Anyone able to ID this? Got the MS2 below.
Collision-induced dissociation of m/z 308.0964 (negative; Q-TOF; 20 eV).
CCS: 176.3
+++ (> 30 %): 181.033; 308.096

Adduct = [M-H]-
Formula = C15H19NO4S
Smiles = CC1CCN(S(=O)(=O)c2ccc3c(c2)CCC3)C1C(=O)O
